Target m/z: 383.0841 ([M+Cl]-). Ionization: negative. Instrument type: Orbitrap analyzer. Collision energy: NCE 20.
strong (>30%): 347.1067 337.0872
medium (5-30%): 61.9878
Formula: C17H20N2O4S. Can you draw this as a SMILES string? c1oc(S(=O)(=O)NC)cc1C(=O)N1CCC(c2ccccc2C)C1.
